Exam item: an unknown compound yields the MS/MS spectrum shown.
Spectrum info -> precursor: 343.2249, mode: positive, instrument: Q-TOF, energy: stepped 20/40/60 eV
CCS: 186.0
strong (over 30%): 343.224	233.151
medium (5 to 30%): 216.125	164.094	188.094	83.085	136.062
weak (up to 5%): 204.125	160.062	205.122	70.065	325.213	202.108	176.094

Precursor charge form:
[M+H]+
Formula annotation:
C18H26N6O
Can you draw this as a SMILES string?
CCn1cnc2c(NC3CCN(C(=O)C4CCCCC4)C3)ncnc21
